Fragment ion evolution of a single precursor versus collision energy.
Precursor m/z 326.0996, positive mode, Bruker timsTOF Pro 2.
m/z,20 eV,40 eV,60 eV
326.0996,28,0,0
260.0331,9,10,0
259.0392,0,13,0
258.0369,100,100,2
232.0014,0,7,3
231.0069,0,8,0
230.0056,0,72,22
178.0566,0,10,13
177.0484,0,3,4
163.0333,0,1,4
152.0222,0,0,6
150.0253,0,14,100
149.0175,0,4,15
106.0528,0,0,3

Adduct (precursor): [M+H]+. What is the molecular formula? C14H19N3O2S2. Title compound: 2-(cyclopentylsulfanyl)-1-ethyl-1H-1,3-benzodiazole-5-sulfonamide. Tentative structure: CCn1c(SC2CCCC2)nc2cc(S(N)(=O)=O)ccc21.
